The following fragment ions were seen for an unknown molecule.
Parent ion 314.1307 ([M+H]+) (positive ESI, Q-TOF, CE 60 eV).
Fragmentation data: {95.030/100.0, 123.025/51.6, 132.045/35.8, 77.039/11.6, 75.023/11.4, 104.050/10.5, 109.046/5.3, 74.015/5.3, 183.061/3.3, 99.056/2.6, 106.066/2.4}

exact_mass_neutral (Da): 313.1227. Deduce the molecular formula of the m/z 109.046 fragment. C7H6F+. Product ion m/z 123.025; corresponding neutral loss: C10H13N3O. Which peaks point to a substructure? 109.046 = fluorobenzyl, 77.039 = phenyl. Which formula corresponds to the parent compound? C17H16FN3O2. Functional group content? amide, urea, benzene ring, aryl fluoride. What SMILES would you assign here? O=C(Nc1ccccc1CN1CCNC1=O)c1cccc(F)c1. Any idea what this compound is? 3-fluoro-N-{2-[(2-oxoimidazolidin-1-yl)methyl]phenyl}benzamide.
